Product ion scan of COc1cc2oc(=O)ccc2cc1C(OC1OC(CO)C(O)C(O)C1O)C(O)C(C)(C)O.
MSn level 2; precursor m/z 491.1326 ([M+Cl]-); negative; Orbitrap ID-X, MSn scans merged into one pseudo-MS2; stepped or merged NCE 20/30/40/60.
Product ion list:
**+++ [> 30 %]** 300.0258, 315.0492
**++ [5–30 %]** 59.0134, 71.0134, 85.0294, 107.0139, 113.0241, 151.0036, 161.0244, 175.0398, 191.0345, 203.0344, 272.0314
**+ [≤ 5 %]** 63.0239, 148.0166, 491.1313
